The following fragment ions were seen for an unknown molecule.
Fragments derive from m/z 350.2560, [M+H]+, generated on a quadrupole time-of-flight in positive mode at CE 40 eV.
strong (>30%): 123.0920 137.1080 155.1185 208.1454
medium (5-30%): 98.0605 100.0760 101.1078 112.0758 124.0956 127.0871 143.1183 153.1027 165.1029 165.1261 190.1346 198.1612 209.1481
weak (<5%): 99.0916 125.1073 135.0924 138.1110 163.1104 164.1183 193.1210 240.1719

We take [M+H]+, so the intact neutral weighs 350.2560 - 1.0073 = 349.2487 Da.
10 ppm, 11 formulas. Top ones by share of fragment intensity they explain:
C18H31N5O2 +2.7 ppm, 96%
C13H29F2N9 -7.7 ppm, 66%
C16H30F3N5 +9.7 ppm, 67%
Anyone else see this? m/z 198.1612 fits C10H20N3O+ from C18H31N5O2 but nothing from C16H30F3N5.
Record: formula C18H31N5O2; mass accuracy +2.7 ppm; RDBE 6; chosen by fragment support.
My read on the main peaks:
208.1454 C11H18N3O+, loss of C7H14N2O
190.1346 C11H16N3+, loss of C7H16N2O2
155.1185 C8H15N2O+, loss of C10H17N3O
153.1027 C8H13N2O+, loss of C10H19N3O
137.1080 C8H13N2+, loss of C10H19N3O2
123.0920 C7H11N2+, loss of C11H21N3O2
101.1078 C5H13N2+, loss of C13H19N3O2
100.0760 C5H10NO+, loss of C13H22N4O; methylene-morpholinium
98.0605 C5H8NO+, loss of C13H24N4O
Fragments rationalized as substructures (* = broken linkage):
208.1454 *CN1CCOCC1c1c(C)nn(C)c1C
155.1185 *CCC(=O)N1CCN(C)CC1
153.1027 *CCC(=O)N1CCN(C)CC1
137.1080 *CC(*)c1c(C)nn(C)c1C
Compound: Cc1nn(C)c(C)c1C1COCCN1CCC(=O)N1CCN(C)CC1; Formula: C18H31N5O2
